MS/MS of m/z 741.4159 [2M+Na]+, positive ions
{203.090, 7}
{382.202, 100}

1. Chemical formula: C19H26FN5O
2. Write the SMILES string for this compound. CN(C)CCn1ccc(NC(=O)N2CCCC2Cc2ccc(F)cc2)n1
3. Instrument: Bruker timsTOF Pro 2
4. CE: stepped 20/40/60 eV
5. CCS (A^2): 261.2
